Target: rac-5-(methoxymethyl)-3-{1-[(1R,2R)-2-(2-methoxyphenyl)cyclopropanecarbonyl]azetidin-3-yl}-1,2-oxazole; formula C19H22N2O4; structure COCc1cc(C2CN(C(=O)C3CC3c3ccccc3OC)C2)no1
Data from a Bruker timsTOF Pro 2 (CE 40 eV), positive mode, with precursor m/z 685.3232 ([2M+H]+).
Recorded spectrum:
- intense (>30%): 175.076, 343.166
- moderate (5-30%): 169.098
- faint (<5%): 175.072
CCS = 263.9
